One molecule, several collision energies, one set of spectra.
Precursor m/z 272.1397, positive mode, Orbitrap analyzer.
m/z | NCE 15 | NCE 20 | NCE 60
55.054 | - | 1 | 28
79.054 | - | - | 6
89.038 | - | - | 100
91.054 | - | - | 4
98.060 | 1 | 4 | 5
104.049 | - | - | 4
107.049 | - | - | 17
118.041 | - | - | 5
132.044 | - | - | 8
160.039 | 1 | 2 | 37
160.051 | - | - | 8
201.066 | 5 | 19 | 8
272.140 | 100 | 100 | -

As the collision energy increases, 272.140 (C15H18N3O2+) gives way to 89.038 (C7H5+) as the dominant ion.
Determine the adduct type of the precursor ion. [M+H]+. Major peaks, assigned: 201.066 C11H9N2O2+; 107.049 C7H7O+; 89.038 C7H5+; 55.054 C4H7+. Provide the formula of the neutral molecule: C15H17N3O2. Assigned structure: Cc1nnc(Cc2ccc(C(=O)N3CCCC3)cc2)o1.
